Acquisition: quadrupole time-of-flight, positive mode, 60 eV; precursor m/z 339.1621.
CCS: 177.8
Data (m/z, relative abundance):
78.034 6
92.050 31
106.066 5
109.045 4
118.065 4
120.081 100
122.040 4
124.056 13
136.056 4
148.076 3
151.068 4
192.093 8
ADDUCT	[M+H]+
NEUTRAL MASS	338.1543
FORMULA	C19H19FN4O
SMILES	Cn1cnc(-c2ccc(F)cc2)c1NC(=O)CCCc1ccccn1
